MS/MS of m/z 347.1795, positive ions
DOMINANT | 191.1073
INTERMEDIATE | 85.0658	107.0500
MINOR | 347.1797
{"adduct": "[M+H]+", "formula": "C19H26N2O2S", "diagnostic_ions": "107.0500 = hydroxybenzyl", "rdbe": "8", "smiles": "CCc1cnc(CN(C)Cc2ccc(OCC3CCCO3)cc2)s1", "instrument": "Bruker timsTOF Pro 2", "collision_energy": "20 eV", "ccs": "191.8"}
